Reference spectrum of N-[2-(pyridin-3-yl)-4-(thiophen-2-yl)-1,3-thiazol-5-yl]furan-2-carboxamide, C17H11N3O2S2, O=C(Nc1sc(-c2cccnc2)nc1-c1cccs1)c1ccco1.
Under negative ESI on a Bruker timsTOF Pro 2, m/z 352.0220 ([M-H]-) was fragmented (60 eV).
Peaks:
Dominant (over 30%): 224.029 [C12H6N3S-]; 256.001 [C12H6N3S2-]; 257.008; 138.968; 212.029; 152.969; 192.058; 135.002 | Intermediate (5 to 30%): 223.021; 151.963; 107.990; 115.030; 151.958 | Minor (up to 5%): 193.066; 210.015; 67.018 [C4H3O-]; 120.997; 229.998 [C11H6N2S2-]; 120.992; 126.987
CCS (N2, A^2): 190.0
